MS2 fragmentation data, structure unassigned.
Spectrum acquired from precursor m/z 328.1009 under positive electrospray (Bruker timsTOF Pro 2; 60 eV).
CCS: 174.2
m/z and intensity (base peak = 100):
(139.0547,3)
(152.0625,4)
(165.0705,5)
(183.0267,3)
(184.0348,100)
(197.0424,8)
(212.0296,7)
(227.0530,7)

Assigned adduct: [M+H]+. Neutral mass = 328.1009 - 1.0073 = 327.0936 Da.
Taking C18H17NO3S from the 63 candidates at 10 ppm (+2.2 ppm error, RDBE 11).
Fragment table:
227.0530 C14H11OS+, loss of C4H7NO2
212.0296 C13H8OS+, loss of C5H10NO2
197.0424 C13H9S+, loss of C5H9NO3
184.0348 C12H8S+, loss of C6H10NO3
183.0267 C12H7S+, loss of C6H11NO3
Fragment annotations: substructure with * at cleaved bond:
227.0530 *C(=O)c1ccc(C)cc1Sc1ccccc1
212.0296 *C(=O)c1ccc(*)cc1Sc1ccccc1
197.0424 *c1ccc(C)cc1Sc1ccccc1
184.0348 *c1ccc(*)c(Sc2ccccc2)c1
It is 1-[4-methyl-2-(phenylsulfanyl)benzoyl]azetidine-3-carboxylic acid, C18H17NO3S; SMILES string Cc1ccc(C(=O)N2CC(C(=O)O)C2)c(Sc2ccccc2)c1.
